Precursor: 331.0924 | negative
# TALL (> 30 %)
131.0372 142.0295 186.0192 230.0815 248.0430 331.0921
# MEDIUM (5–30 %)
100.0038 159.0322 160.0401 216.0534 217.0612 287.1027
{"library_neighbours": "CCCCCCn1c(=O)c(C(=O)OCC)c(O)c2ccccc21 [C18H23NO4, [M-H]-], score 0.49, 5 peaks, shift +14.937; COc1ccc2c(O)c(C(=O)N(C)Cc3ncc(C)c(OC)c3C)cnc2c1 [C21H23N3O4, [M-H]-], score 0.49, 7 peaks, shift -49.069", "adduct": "[M-H]-", "neutral_mass": "332.1008", "candidate_formulas": "C17H17FN2O2S (+0.6 ppm), C17H14F6 (-0.9 ppm), C14H21ClF4S (+2.5 ppm), C16H16N2O6 (-3.5 ppm); 39 CHNOPSFCl formulas within 5 ppm", "formula": "C16H16N2O6", "fragments": "248.0430 C11H8N2O5-, 230.0815 C13H12NO3-, 216.0534 C11H8N2O3-, 186.0192 C10H4NO3-, 160.0401 C9H6NO2-, 142.0295 C9H4NO-, 131.0372 C8H5NO-, 100.0038 C3H2NO3-", "rdbe": "10", "class": "Organic acids and derivatives > Carboxylic acids and derivatives > Amino acids, peptides, and analogues", "name": "Desidustat", "smiles": "O=C(O)CNC(=O)c1c(O)c2ccccc2n(OCC2CC2)c1=O", "instrument": "Orbitrap ID-X", "collision_energy": "stepped or merged NCE 15/20/60"}
